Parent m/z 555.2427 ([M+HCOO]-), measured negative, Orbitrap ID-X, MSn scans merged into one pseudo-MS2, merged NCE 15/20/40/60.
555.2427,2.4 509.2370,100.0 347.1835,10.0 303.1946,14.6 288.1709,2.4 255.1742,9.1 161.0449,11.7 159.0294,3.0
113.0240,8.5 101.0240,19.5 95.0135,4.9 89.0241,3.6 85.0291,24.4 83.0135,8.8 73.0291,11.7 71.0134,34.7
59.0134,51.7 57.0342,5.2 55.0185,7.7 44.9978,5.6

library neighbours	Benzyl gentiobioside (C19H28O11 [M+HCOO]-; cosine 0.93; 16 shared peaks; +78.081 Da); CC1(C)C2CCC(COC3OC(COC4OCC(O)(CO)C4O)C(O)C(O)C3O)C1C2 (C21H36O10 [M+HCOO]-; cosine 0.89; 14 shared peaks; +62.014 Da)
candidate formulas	C16H40Cl2N8O6 (-0.6 ppm), C24H37F3O8 (+0.9 ppm), C18H38F4N6O2S2 (+2.2 ppm), C26H38O10 (-3.9 ppm); 137 CHNOPSFCl formulas within 5 ppm
formula	C26H38O10
groups	lactone, ketone, alcohol, glycoside
smiles	C=C1CCC2C(C)(COC3OC(CO)C(O)C(O)C3O)C(O)CCC2(C)C1C(=O)CC1=CCOC1=O
